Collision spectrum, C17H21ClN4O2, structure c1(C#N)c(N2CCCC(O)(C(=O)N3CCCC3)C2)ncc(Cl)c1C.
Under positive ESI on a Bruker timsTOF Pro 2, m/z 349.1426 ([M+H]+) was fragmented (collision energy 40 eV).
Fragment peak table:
72.082(8%) "C4H10N+"
98.061(34%) "C5H8NO+"
180.033(86%) "C8H7ClN3+"
182.049(5%) "C8H9ClN3+"
187.112(3%)
194.049(15%) "C9H9ClN3+"
195.069(2%) "C10H12ClN2+"
205.053(10%) "C11H10ClN2+"
221.072(4%)
222.044(7%) "C10H9ClN3O+"
222.080(17%) "C11H13ClN3+"
232.065(20%) "C12H11ClN3+"
233.048(3%) "C12H10ClN2O+"
234.056(3%)
250.075(100%) "C12H13ClN3O+"
260.059(30%) "C13H11ClN3O+"
CCS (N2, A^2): 181.1
